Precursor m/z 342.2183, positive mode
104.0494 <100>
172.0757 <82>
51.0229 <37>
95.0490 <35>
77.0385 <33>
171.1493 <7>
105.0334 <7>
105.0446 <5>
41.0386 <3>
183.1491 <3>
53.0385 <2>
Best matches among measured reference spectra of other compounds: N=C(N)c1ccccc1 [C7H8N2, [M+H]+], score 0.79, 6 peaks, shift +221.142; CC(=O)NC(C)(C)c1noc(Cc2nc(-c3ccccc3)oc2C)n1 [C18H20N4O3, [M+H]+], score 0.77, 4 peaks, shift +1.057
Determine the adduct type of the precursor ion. [M+H]+
Deduce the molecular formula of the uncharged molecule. C20H27N3O2
Key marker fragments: 77.0385 = phenyl
Double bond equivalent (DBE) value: 9
Moieties: tertiary amine; benzene ring; piperazine
Assigned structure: Cc1nc(-c2ccccc2)oc1CN1CCN(CC2CCCO2)CC1
MS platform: Orbitrap ID-X, MSn scans merged into one pseudo-MS2
Energy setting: merged NCE 15/20/30/40/60
